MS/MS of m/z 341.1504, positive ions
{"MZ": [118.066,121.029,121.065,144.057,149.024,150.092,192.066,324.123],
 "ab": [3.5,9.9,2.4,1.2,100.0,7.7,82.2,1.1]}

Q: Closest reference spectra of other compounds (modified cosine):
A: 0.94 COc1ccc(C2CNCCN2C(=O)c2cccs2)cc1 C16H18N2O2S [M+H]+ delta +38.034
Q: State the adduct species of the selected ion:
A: [M+H]+
Q: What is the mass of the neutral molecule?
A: 340.1423
Q: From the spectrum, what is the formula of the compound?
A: C19H20N2O4
Q: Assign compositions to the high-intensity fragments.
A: 192.066 C10H10NO3+; 150.092 C9H12NO+; 149.024 C8H5O3+; 121.029 C7H5O2+; 118.066 C8H8N+
Q: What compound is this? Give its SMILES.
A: N1CCN(C(=O)c2ccc(C(=O)O)cc2)C(c2ccccc2OC)C1
Q: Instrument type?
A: Bruker timsTOF Pro 2
Q: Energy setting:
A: 40 eV
Q: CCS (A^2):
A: 186.1
